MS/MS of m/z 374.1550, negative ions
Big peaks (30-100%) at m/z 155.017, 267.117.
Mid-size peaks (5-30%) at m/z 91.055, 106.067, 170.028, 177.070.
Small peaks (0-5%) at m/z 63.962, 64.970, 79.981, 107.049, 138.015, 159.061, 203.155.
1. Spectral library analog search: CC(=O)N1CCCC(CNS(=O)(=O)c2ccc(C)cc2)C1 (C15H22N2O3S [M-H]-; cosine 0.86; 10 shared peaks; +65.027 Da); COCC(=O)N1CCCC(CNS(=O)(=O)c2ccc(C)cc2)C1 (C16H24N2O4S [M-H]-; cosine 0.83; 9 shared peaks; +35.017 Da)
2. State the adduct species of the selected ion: [M-H]-
3. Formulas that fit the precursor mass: C10H27FN7O3PS (+1.3 ppm), C19H25N3O3S (+1.6 ppm), C16H23F6NO2 (-2.7 ppm), C11H26FN5O6S (+9.3 ppm); 83 CHNOPSFCl formulas within 10 ppm
4. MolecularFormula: C19H25N3O3S
5. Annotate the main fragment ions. 267.117 C13H19N2O2S-, 177.070 C6H13N2O2S-, 170.028 C7H8NO2S-, 159.061 C6H11N2OS-, 155.017 C7H7O2S-, 106.067 C7H8N-, 91.055 C7H7-, 64.970 HO2S-
6. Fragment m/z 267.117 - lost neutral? C6H5NO
7. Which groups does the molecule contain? tertiary amine; sulfonamide; benzene ring; pyridine; piperidine
8. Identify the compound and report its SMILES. Cc1ccc(S(=O)(=O)NCC2CCCN(Cc3ncccc3O)C2)cc1
9. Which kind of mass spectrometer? Bruker timsTOF Pro 2
10. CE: 60 eV
11. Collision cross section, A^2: 187.0
